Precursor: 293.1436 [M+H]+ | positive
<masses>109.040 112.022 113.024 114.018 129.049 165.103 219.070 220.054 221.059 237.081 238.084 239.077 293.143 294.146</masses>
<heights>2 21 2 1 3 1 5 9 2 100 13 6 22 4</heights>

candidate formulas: C14H20N4OS (+1.9 ppm), C13H25ClN2OS (-4.4 ppm), C11H18F2N4O3 (+5.6 ppm), C6H16F4N8O (-6.8 ppm), C11H24N4OS2 (-9.7 ppm); 24 CHNOPSFCl formulas within 10 ppm
formula: C14H20N4OS
fragments: 237.081 C10H13N4OS+; 220.054 C10H10N3OS+; 219.070 C10H11N4S+; 112.022 C5H6NS+
neutral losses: C4H8 (butene) to 237.081
smiles: Cc1csc(CNC(=O)c2cc(C)n(C(C)(C)C)n2)n1
instrument: Bruker timsTOF Pro 2
collision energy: 20 eV
ccs: 174.4
